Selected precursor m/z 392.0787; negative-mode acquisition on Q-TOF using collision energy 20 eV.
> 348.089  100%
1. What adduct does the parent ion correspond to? [M-H]-
2. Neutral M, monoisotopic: 393.0858
3. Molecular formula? C16H18F3NO5S
4. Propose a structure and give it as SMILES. O=C(O)c1ccc(S(=O)(=O)N2CCC3(CCOCC3)C2)cc1C(F)(F)F
